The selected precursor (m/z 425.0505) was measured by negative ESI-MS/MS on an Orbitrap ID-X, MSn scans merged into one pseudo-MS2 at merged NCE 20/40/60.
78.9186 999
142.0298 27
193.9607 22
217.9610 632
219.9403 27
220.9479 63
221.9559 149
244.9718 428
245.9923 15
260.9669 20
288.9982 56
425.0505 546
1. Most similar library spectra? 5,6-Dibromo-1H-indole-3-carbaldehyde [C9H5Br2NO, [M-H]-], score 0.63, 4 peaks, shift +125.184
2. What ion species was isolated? [M-H]-
3. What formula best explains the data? C21H19BrN2O3
4. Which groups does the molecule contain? ketone; carbamate; benzene ring; indole; pyrrolidine; aryl bromide
5. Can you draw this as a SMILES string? O=C(c1c[nH]c2ccc(Br)cc12)C1CCCN1C(=O)OCc1ccccc1
6. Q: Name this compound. benzyl 2-(5-bromo-1H-indole-3-carbonyl)pyrrolidine-1-carboxylate
